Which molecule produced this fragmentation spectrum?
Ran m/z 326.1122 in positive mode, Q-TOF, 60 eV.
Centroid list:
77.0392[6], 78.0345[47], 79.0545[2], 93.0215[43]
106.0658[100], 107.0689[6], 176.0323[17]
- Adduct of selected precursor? [M+H]+
- Formula: C15H14F3N3O2
- Tentative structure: CC(NC(=O)c1cccc(OCC(F)(F)F)n1)c1ccccn1
